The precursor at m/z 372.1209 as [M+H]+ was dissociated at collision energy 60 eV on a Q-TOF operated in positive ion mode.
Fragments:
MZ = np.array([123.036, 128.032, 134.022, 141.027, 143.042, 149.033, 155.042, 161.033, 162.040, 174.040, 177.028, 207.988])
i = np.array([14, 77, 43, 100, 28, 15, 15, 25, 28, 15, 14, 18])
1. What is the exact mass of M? 371.1127
2. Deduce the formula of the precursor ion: C13H21F3N3O4S+
3. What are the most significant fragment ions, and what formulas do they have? 161.033 C6H4F3N2+; 155.042 C7H5F2N2+
4. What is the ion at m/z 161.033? C6H4F3N2+
5. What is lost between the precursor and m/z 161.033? C7H17NO4S
6. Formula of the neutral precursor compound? C13H20F3N3O4S
7. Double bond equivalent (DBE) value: 4
8. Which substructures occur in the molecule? alcohol, sulfonamide, pyridine, trifluoromethyl
9. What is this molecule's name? 6-[(3-hydroxy-2,2-dimethylpropyl)amino]-N-(2-hydroxyethyl)-5-(trifluoromethyl)pyridine-3-sulfonamide
10. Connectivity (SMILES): CC(C)(CO)CNc1ncc(S(=O)(=O)NCCO)cc1C(F)(F)F
